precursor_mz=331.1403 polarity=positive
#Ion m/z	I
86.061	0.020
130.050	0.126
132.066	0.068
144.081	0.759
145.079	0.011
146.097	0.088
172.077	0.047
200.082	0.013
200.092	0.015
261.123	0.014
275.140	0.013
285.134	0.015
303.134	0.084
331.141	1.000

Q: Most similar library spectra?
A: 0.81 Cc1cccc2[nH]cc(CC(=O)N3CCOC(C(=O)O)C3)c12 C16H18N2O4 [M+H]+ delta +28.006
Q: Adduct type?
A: [M+H]+
Q: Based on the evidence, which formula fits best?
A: C16H18N4O4
Q: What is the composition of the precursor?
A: C16H19N4O4+
Q: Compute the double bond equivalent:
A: 10
Q: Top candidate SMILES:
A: Cc1c(CC(=O)N2CCOC(C(=O)O)C2)nnn1-c1ccccc1
Q: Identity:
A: 4-[2-(5-methyl-1-phenyl-1H-1,2,3-triazol-4-yl)acetyl]morpholine-2-carboxylic acid
Q: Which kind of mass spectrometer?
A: Bruker timsTOF Pro 2
Q: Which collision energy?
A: 20 eV
Q: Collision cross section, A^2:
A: 174.0
